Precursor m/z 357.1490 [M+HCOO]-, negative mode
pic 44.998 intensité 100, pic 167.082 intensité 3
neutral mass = 312.1508
candidate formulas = C15H24N2O3S (+0.1 ppm), C18H20F4 (+2.2 ppm), C12H25FN2O4S (-3.6 ppm); 16 CHNOPSFCl formulas within 5 ppm
formula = C15H24N2O3S
name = 3-(3,5-Dimethyl-1,2-oxazol-4-yl)-N-[(4-methoxythian-4-yl)methyl]propanamide
smiles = COC1(CNC(=O)CCc2c(C)noc2C)CCSCC1
instrument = Orbitrap ID-X
collision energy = NCE 60
